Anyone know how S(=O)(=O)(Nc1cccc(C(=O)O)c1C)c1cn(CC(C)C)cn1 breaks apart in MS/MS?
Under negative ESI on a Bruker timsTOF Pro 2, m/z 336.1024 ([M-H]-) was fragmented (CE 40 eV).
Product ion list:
236.0473 <312>
202.0649 <289>
187.0558 <443>
171.0221 <999>
148.0416 <106>
147.0075 <141>
129.9843 <257>
123.0923 <844>
107.0611 <238>
106.0674 <96>
105.0584 <131>
82.0158 <261>
CCS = 181.3
